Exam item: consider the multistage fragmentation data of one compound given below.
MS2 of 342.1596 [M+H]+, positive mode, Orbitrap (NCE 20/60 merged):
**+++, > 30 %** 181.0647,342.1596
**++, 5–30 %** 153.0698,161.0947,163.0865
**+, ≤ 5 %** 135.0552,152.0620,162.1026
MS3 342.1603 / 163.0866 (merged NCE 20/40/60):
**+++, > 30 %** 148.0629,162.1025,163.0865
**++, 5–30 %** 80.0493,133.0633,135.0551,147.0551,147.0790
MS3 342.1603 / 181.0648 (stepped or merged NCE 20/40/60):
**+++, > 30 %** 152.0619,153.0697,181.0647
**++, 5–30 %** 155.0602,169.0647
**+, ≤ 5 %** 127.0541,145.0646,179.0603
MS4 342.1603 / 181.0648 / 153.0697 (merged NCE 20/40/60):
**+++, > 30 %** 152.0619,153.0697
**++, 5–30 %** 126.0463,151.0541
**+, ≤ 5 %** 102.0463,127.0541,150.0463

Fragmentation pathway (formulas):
C22H20N3O+, minus C9H11N3 gives C13H9O+, minus CO gives C12H9+
Q: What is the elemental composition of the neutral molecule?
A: C22H19N3O
Q: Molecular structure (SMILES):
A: CCn1cnc2cc(NC(=O)c3ccccc3-c3ccccc3)ccc21
